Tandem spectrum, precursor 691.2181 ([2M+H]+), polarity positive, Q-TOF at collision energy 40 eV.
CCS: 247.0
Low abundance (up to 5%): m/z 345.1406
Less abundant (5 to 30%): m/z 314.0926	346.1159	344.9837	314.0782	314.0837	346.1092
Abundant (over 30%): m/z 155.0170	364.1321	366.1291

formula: C15H23NO4S2
smiles: COCc1csc(C(=O)N2CCS(=O)(=O)CC2C(C)(C)C)c1
name: 3-tert-butyl-4-[4-(methoxymethyl)thiophene-2-carbonyl]-1lambda6-thiomorpholine-1,1-dione
